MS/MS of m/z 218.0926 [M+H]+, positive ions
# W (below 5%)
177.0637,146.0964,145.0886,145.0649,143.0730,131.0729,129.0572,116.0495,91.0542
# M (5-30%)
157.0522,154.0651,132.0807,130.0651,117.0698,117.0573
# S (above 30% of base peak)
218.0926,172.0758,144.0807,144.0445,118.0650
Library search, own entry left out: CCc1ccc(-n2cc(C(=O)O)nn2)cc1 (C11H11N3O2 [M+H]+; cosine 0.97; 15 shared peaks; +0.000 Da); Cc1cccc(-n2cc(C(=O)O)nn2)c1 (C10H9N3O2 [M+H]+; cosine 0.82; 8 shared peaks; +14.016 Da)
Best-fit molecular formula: C11H11N3O2
Present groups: carboxylic acid; benzene ring
Which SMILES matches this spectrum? CCc1ccccc1-n1cc(C(=O)O)nn1
Identify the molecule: 1-(2-ethylphenyl)-1H-1,2,3-triazole-4-carboxylic acid
Instrument: Orbitrap ID-X
Collision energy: NCE 20%
